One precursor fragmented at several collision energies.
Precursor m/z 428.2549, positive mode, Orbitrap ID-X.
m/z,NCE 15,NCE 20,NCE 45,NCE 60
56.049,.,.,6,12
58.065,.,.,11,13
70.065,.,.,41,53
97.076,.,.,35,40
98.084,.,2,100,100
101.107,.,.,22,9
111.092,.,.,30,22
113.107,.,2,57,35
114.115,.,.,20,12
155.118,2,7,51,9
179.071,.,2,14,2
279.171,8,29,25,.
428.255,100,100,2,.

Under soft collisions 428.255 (C24H34N3O4+) leads; under hard collisions 98.084 (C5H10N2+) leads.
1. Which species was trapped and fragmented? [M+H]+
2. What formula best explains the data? C24H33N3O4
3. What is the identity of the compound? ranolazine
4. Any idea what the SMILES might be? COc1ccccc1OCC(O)CN1CCN(CC(=O)Nc2c(C)cccc2C)CC1
